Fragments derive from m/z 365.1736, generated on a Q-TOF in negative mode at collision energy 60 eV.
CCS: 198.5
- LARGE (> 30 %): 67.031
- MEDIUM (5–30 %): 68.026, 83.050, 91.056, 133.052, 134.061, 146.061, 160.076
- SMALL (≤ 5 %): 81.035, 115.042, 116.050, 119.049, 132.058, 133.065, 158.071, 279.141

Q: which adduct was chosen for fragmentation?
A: [M-H]-
Q: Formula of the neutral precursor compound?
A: C19H22N6O2
Q: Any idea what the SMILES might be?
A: O=C(NC1CC(Cn2cccn2)CC1O)c1ccc(Cn2ccnn2)cc1
Q: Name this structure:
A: rac-N-[(1R,2R)-2-hydroxy-4-[(1H-pyrazol-1-yl)methyl]cyclopentyl]-4-[(1H-1,2,3-triazol-1-yl)methyl]benzamide
